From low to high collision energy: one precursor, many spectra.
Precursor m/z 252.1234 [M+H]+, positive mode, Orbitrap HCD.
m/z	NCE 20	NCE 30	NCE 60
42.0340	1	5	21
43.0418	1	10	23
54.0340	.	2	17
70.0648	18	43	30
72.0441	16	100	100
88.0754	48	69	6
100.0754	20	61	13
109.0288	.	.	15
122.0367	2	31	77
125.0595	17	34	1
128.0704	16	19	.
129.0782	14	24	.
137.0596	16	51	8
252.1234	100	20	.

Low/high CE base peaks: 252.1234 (C13H18NO4+) / 72.0441 (C3H6NO+).
formula: C13H17NO4
smiles: COc1ccccc1OCC(=O)N1CC(C)(O)C1
